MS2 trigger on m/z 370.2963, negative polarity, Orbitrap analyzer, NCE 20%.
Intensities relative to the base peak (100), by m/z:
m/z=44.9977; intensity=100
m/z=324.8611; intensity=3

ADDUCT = [M+HCOO]-
CANDIDATE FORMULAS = C20H39NO2 (+0.1 ppm)
FORMULA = C20H39NO2
CLASS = Organonitrogen compounds / Amines
SMILES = CCCCCCCCC=CCCCCCCCC(=O)NCCO
NAME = n-oleoylethanolamine
